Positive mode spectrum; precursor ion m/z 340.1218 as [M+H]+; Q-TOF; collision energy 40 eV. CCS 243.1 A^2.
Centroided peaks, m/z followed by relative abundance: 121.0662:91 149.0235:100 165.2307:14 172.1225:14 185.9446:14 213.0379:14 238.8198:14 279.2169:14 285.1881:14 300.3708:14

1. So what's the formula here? C16H21NO5S
2. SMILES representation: O=C(O)Cc1cccc(S(=O)(=O)N2CCOC3(CCCC3)C2)c1
